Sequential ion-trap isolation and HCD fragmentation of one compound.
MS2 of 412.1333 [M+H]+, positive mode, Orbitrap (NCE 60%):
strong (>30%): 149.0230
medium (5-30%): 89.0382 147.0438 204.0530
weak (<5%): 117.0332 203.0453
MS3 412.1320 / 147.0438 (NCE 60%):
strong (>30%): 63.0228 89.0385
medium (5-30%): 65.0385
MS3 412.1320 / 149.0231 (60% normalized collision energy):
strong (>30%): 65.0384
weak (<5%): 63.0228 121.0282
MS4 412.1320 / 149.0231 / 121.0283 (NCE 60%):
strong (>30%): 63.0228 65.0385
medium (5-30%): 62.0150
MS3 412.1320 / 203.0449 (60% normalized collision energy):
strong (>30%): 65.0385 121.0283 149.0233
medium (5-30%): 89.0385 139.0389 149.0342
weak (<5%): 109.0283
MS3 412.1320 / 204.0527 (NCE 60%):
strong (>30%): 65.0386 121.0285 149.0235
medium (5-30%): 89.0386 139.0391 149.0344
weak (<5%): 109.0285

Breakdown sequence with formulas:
C21H22N3O4S+, minus C11H15NOS gives C10H7N2O3+
C21H22N3O4S+, minus C11H14NOS gives C10H8N2O3+
Question: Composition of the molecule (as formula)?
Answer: C21H21N3O4S
Question: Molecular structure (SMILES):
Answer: CCCCC(=O)Nc1ccc(SCc2nnc(-c3ccc4c(c3)OCO4)o2)cc1
Question: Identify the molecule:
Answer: N-[4-({[5-(2H-1,3-BENZODIOXOL-5-YL)-1,3,4-OXADIAZOL-2-YL]METHYL}SULFANYL)PHENYL]PENTANAMIDE
